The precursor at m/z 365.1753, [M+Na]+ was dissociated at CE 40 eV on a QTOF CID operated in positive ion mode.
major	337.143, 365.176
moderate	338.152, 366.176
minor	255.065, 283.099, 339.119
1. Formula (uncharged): C19H23FN4O
2. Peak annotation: 338.152 C17H20FN4NaO+; 337.143 C17H19FN4NaO+; 283.099 C15H12FN4O+; 255.065 C11H9FN4NaO+
3. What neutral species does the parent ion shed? C2H4 (ethylene) to 337.143
4. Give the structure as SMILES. O=C(Nc1ncn(C2CCCCC2)n1)C1(c2cccc(F)c2)CCC1
